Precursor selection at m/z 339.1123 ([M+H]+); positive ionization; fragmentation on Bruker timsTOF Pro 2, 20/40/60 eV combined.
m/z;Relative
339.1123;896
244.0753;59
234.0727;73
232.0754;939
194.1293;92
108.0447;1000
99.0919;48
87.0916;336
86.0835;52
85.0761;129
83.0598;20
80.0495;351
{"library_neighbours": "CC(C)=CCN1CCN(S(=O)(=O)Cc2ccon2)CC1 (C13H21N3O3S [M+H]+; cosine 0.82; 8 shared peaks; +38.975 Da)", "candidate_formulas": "C14H18N4O4S (+0.4 ppm), C17H17F3N2S (-4.2 ppm), C11H17ClF2N6O2 (-5.7 ppm); 80 CHNOPSFCl formulas within 10 ppm", "formula": "C14H18N4O4S", "precursor_ion": "C14H19N4O4S+", "smiles": "O=S(=O)(Cc1ccon1)N1CCN(Cc2ncccc2O)CC1"}
